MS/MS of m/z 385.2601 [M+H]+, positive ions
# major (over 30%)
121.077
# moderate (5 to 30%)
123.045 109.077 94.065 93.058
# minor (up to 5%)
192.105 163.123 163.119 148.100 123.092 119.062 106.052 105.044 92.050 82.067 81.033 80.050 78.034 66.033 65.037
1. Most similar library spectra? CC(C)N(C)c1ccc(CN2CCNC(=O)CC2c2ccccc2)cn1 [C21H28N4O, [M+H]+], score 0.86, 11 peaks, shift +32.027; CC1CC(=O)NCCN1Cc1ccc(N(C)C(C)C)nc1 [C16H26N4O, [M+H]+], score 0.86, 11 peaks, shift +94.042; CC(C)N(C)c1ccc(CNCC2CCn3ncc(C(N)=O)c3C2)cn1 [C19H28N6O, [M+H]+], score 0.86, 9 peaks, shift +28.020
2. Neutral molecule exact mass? 384.2525
3. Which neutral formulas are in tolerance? C22H32N4O2 (+0.8 ppm), C19H33FN4O3 (-2.2 ppm), C21H37ClN2O2 (-4.0 ppm), C14H37ClN8S (-5.8 ppm); 37 CHNOPSFCl formulas within 10 ppm
4. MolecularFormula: C22H32N4O2
5. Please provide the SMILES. Cc1cc(C(=O)NC2CCN(Cc3ccc(N(C)C(C)C)nc3)CC2)c(C)o1
6. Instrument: Bruker timsTOF Pro 2
7. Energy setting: 60 eV
8. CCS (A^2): 209.5
